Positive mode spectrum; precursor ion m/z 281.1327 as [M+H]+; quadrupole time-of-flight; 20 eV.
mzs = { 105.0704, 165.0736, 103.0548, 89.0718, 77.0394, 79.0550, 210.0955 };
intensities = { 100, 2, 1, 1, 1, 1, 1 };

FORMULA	C14H20N2O2S
FRAGMENTS	105.0704 C8H9+
RDBE	6
SMILES	CCNC(=O)NC(=O)C(C)SCc1ccccc1C
